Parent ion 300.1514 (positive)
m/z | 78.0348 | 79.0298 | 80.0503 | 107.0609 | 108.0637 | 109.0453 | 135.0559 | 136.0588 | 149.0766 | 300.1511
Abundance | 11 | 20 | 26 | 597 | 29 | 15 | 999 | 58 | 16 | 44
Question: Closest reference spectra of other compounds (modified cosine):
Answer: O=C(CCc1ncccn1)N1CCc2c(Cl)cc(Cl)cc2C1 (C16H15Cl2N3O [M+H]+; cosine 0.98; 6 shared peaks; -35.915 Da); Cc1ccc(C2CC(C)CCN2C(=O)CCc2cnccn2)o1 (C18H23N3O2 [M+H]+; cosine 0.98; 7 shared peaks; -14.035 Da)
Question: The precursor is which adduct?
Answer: [M+H]+
Question: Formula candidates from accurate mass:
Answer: C17H18FN3O (+2.5 ppm), C7H16F3N9O (+3.8 ppm), C17H21N3S (-5.0 ppm), C14H22FN3OS (-8.8 ppm); 25 CHNOPSFCl formulas within 10 ppm
Question: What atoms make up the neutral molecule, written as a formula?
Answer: C17H18FN3O
Question: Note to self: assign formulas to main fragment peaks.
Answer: 135.0559 C7H7N2O+; 107.0609 C6H7N2+
Question: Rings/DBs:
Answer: 10
Question: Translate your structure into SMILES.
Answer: O=C(CCc1ncccn1)N1CCCC1c1cccc(F)c1
Question: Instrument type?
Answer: Bruker timsTOF Pro 2
Question: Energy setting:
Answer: stepped 20/40/60 eV
Question: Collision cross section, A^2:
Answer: 168.7
